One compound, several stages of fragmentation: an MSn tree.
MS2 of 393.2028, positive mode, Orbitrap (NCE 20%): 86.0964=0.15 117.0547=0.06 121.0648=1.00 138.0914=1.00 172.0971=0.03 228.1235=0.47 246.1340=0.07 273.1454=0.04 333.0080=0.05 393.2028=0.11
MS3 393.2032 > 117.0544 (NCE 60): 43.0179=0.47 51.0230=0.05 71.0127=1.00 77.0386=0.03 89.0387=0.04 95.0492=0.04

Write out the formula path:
C20H29N2O6+ -(C15H20N2O3)-> C5H9O3+
1. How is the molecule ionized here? [M+H]+
2. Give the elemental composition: C20H28N2O6
3. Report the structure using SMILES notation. CCOC(=O)C1OC1C(=O)NC(CC(C)C)C(=O)NCCc1ccc(O)cc1
4. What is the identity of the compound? JPM-OEt
